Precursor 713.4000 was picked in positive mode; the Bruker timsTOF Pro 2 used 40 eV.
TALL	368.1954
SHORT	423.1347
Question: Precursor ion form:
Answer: [2M+Na]+
Question: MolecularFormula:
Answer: C19H27N3O3
